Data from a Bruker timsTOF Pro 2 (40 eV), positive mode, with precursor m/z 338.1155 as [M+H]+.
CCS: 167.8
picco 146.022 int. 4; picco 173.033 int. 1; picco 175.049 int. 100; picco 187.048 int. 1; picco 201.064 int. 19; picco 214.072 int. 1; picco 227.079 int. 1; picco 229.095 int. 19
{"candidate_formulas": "C13H18F3N3O2S (+3.1 ppm), C18H15N3O4 (+5.8 ppm), C23H15NO2 (-6.1 ppm), C14H19F3NO3P (+8.2 ppm); 70 CHNOPSFCl formulas within 10 ppm", "formula": "C13H18F3N3O2S", "fragments": "229.095 C11H12F3N2+, 201.064 C9H8F3N2+, 146.022 C6H3F3N+", "smiles": "CN(C1CCN(c2cc(C(F)(F)F)ccn2)CC1)S(C)(=O)=O"}
